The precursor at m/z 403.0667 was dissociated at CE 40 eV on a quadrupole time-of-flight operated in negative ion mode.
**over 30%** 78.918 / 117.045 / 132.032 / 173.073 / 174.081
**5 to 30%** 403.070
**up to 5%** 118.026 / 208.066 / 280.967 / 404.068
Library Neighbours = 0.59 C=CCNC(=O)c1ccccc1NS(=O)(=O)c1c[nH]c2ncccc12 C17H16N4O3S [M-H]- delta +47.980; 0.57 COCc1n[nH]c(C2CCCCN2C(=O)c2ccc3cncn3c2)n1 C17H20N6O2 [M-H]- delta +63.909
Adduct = [M-H]-
Formula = C19H21BrN2O3
Fragments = 174.081 C10H10N2O-, 173.073 C10H9N2O-, 132.032 C7H4N2O-, 117.045 C7H5N2-, 78.918 Br-
Diagnostic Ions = 78.918 = bromide
Groups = lactam; methoxy; aniline nitrogen; benzene ring; aryl bromide
Smiles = COc1cc(CN2CC(C)C(=O)Nc3ccccc32)cc(Br)c1OC
